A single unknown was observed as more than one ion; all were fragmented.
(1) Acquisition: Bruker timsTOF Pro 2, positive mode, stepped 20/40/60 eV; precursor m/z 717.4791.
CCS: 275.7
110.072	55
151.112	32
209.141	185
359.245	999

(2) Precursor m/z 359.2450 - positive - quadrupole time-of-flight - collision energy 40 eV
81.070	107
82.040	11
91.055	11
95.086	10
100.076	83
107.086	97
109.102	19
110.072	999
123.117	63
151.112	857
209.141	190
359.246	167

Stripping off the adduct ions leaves 358.2359 from 717.4791 as [2M+H]+; 358.2377 from 359.2450 as [M+H]+.
Empirical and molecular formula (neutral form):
C20H30N4O2
Can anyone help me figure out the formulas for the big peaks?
from the [2M+H]+ precursor, 359.245 C20H31N4O2+, 209.141 C10H17N4O+, 151.112 C10H15O+, 110.072 C5H8N3+
Translate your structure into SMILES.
COC1CC(c2nnc3n2CCC3)N(C(=O)C=C2CCC(C)(C)CC2)C1
